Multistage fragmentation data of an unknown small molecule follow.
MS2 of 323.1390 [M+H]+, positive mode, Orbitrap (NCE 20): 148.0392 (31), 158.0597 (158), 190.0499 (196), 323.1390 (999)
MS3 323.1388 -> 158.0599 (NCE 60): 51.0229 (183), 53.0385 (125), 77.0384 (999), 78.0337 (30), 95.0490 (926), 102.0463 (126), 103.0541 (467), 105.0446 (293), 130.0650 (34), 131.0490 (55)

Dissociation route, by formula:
C19H19N2O3+ -(C9H11NO2)-> C10H8NO+
Q: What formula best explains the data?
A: C19H18N2O3
Q: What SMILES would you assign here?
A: c1coc(-c2ccc(CNC(=O)Cc3ccccc3OC)cn2)c1
